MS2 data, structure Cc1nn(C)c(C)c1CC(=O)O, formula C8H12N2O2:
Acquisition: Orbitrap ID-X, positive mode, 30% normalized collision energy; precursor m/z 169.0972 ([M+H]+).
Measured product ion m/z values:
83.0601 6
97.0758 10 C5H9N2+
109.0147 5
109.0758 17 C6H9N2+
123.0914 100 C7H11N2+
125.1071 4 C7H13N2+
127.0500 3
141.0657 2 C6H9N2O2+
169.0971 44 C8H13N2O2+
